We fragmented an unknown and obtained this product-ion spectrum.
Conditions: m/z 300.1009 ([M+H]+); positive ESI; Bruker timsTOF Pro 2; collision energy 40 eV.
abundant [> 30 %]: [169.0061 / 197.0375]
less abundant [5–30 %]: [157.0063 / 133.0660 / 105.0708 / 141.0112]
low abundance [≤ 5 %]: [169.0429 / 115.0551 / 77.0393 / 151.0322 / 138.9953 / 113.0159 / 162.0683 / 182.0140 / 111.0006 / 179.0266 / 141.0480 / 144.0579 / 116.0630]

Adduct [M+H]+ -> M = 300.1009 - 1.0073 = 299.0936 Da
Filtering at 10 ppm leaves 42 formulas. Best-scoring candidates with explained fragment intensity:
C14H18ClNO4 +4.0 ppm, 100%
C13H18NO5P +4.6 ppm, 100%
C12H14FN3O5 +6.3 ppm, 96%
No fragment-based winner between C14H18ClNO4 and C13H18NO5P; C14H18ClNO4 is assigned (+4.0 ppm, RDBE 6).
Observed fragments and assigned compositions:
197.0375 C10H10ClO2+, loss of C4H9NO2
169.0429 C9H10ClO+, loss of C5H9NO3
169.0061 C8H6ClO2+, loss of C6H13NO2
157.0063 C7H6ClO2+, loss of C7H13NO2
141.0112 C7H6ClO+, loss of C7H13NO3
133.0660 C9H9O+, loss of C5H10ClNO3
105.0708 C8H9+, loss of C6H10ClNO4
Which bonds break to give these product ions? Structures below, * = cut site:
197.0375 *Cc1cc(Cl)c2c(c1)OCCCO2
Correct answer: CN(CCC(=O)O)Cc1cc(Cl)c2c(c1)OCCCO2 with formula C14H18ClNO4
